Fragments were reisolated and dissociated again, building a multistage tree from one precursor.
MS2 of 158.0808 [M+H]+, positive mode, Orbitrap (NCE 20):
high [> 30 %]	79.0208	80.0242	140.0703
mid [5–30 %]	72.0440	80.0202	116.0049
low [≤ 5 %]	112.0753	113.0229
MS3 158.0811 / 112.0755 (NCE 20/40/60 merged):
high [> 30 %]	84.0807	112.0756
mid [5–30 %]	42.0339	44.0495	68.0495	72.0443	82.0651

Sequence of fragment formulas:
C7H12NO3+, minus CH2O2 gives C6H10NO+
- what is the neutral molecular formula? C7H11NO3
- Structure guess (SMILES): CN(C)C(=O)C1CC1C(=O)O
